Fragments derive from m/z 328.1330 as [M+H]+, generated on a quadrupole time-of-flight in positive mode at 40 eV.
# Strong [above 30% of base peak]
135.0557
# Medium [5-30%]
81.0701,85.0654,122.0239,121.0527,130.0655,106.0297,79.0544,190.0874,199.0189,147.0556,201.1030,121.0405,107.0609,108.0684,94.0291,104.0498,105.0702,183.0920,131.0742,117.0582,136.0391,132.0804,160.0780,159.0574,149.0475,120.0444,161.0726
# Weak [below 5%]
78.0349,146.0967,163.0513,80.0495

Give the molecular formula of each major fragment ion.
199.0189 C7H7N2O3S+; 190.0874 C11H12NO2+; 147.0556 C8H7N2O+; 121.0527 C7H7NO+; 106.0297 C6H4NO+; 85.0654 C5H9O+; 81.0701 C6H9+; 79.0544 C6H7+
What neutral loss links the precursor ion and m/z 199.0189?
C7H15NO
Q: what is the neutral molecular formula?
C14H21N3O4S
What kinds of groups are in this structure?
amide, methoxy, sulfonamide, pyridine
Best-matching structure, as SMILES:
CNS(=O)(=O)c1ccc(C(=O)NC(C)C(OC)C2CC2)cn1
